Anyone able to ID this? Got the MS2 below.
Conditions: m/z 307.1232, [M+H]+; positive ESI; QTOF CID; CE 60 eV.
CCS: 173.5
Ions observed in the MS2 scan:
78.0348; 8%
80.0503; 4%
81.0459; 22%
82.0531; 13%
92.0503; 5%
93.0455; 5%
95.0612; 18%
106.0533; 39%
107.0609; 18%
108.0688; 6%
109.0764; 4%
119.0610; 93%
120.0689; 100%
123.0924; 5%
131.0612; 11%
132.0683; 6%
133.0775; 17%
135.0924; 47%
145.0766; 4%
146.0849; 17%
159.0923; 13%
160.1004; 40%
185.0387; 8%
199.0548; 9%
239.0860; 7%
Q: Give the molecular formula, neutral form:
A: C14H18N4O2S
Q: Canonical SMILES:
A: CS(=O)(=O)c1ccc(N2CCCC(c3ncc[nH]3)C2)nc1
